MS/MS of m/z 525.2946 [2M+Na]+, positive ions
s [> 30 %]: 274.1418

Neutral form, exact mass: 251.1521. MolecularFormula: C14H21NO3. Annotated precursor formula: C28H42N2NaO6+. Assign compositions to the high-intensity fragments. 274.1418 C14H21NNaO3+. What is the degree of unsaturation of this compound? 5. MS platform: Bruker timsTOF Pro 2. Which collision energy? 20 eV. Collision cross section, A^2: 229.0.
